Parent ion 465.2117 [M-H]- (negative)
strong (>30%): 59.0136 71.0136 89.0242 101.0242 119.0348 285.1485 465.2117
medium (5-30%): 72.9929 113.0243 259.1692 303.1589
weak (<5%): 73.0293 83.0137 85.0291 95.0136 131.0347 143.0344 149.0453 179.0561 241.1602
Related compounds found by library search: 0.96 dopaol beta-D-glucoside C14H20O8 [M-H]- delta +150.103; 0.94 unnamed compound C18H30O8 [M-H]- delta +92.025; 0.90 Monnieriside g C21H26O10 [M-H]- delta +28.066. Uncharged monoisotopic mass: 466.2203. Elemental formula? C24H34O9. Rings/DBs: 8. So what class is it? Carbohydrates and carbohydrate conjugates. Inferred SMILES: CC(C)=CCc1cc(OC2OC(CO)C(O)C(O)C2O)cc(CC=C(C)C)c1C(O)C(=O)O. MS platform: Orbitrap ID-X. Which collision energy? NCE 20%.
